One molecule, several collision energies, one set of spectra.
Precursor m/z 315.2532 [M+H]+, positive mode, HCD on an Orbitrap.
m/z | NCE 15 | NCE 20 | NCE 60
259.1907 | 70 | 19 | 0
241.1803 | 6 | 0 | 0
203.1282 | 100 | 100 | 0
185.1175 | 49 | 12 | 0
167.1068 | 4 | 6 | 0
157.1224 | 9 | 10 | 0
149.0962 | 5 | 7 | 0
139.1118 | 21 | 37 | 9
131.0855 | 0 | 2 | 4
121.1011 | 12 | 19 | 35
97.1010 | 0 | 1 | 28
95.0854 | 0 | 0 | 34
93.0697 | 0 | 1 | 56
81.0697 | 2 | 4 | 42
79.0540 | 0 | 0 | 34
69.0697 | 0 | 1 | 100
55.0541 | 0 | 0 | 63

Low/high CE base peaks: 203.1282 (C10H19O4+) / 69.0697 (C5H9+).
Fragments: 259.1907 C14H27O4+; 203.1282 C10H19O4+; 185.1175 C10H17O3+; 139.1118 C9H15O+; 121.1011 C9H13+; 97.1010 C7H13+; 95.0854 C7H11+; 93.0697 C7H9+
Formula: C18H34O4
Class: Fatty Acyls / Fatty acid esters
Smiles: CCCCOC(=O)CCCCCCCCC(=O)OCCCC
Name: Dibutyl sebacate
